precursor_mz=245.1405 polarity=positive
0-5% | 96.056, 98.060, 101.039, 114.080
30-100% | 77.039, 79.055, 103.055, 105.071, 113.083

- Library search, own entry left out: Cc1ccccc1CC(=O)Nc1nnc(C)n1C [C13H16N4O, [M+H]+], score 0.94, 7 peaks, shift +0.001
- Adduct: [M+H]+
- Neutral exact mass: 244.1324
- Formula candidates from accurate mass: C5H18ClFN8 (+2.2 ppm), C13H16N4O (+3.3 ppm), C11H21N2O2P (-3.4 ppm), C12H21ClN2O (-4.2 ppm), C7H18F2N4O3 (-6.0 ppm); 9 CHNOPSFCl formulas within 10 ppm
- What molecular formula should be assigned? C13H16N4O
- Diagnostic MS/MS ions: 77.039 = phenyl
- Structure, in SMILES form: Cc1nnc(NC(=O)C(C)c2ccccc2)n1C
- Instrument: Bruker timsTOF Pro 2
- Collision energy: 60 eV
- CCS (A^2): 154.6
